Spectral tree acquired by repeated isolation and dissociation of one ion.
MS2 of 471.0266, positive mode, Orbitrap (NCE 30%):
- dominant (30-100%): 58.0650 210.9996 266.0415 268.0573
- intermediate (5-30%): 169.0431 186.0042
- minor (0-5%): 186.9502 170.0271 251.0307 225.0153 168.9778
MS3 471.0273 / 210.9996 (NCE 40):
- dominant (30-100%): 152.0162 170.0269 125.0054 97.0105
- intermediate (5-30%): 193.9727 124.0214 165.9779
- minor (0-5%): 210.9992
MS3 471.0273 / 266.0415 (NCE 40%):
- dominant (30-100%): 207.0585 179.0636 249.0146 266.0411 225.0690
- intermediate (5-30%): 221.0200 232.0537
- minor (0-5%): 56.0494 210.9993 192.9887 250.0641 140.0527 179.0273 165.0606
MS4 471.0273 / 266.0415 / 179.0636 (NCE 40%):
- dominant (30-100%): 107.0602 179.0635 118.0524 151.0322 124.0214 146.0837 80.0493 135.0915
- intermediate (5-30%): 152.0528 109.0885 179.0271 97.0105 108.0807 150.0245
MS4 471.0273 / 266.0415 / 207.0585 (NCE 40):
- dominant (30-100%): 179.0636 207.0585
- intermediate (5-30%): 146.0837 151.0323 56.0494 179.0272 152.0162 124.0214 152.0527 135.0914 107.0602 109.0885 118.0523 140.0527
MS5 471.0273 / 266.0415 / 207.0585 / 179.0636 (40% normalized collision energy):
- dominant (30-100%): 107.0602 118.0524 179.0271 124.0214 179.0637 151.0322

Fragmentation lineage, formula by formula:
C16H20BrN6O2S2+, minus C8H13BrN4O gives C8H7N2OS2+
C16H20BrN6O2S2+, minus C5H8BrN3O gives C11H12N3OS2+, minus C2HNOS gives C9H11N2S+
C16H20BrN6O2S2+, minus C5H8BrN3O gives C11H12N3OS2+, minus CHNS gives C10H11N2OS+, minus CO gives C9H11N2S+
adduct	[M+H]+
formula	C16H19BrN6O2S2
smiles	CCN1CCc2c(sc(NC(=S)NC(=O)c3c(Br)cnn3C)c2C(N)=O)C1
